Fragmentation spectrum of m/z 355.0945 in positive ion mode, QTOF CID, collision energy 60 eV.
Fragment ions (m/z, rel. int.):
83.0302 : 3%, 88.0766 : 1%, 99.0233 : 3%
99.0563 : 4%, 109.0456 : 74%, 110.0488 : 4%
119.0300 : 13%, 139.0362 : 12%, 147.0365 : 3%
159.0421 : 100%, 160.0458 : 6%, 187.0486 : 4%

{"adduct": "[M+H]+", "formula": "C13H17F3N2O4S", "smiles": "COCCN(CC(N)=O)S(=O)(=O)c1ccc(C)c(C(F)(F)F)c1"}
